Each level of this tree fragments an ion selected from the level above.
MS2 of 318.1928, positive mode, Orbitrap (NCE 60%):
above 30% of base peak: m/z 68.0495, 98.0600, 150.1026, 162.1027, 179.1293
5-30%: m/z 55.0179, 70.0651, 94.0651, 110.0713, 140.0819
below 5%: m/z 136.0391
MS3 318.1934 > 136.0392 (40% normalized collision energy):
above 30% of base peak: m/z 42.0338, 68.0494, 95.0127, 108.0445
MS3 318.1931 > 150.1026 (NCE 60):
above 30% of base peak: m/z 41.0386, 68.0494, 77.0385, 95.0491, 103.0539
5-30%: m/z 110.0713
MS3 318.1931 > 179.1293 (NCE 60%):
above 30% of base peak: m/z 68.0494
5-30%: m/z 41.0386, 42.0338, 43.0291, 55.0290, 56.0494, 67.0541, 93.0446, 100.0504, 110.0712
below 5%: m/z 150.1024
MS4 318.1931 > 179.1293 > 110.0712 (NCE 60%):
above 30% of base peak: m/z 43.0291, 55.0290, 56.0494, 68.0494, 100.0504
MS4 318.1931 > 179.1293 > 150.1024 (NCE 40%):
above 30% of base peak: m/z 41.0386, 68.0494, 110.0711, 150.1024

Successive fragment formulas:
C16H24N5O2+ -(C9H18N4)-> C7H6NO2+
C16H24N5O2+ -(C8H12N2O2)-> C8H12N3+
C16H24N5O2+ -(C7H9NO2)-> C9H15N4+ -(C4H7N)-> C5H8N3+
C16H24N5O2+ -(C7H9NO2)-> C9H15N4+ -(CH3N)-> C8H12N3+
adduct	[M+H]+
formula	C16H23N5O2
smiles	O=C(CC1CCCC(=O)N1)NCc1nnc(C2CC2)n1C1CC1
